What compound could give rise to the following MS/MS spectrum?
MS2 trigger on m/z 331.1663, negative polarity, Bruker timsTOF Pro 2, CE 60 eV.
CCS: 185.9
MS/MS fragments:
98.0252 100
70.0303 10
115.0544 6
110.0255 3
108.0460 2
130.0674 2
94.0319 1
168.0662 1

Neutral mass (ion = [M-H]-): 331.1663 + 1.0073 = 332.1736 Da.
36 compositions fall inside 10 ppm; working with C18H24N2O4 (-0.1 ppm; RDBE 8).
Which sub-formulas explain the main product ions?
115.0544 C9H7-, loss of C9H16N2O4
110.0255 C5H4NO2-, loss of C13H19NO2
98.0252 C4H4NO2-, loss of C14H19NO2
70.0303 C3H4NO-, loss of C15H19NO3
Give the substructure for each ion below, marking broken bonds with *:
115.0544 *C1(*)Cc2ccccc2C1
110.0255 *C(=O)C1CC(=O)N(*)C1
Spectrum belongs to N-[2-(hydroxymethyl)-2,3-dihydro-1H-inden-2-yl]-1-(2-methoxyethyl)-5-oxopyrrolidine-3-carboxamide (C18H24N2O4); structure given as COCCN1CC(C(=O)NC2(CO)Cc3ccccc3C2)CC1=O.
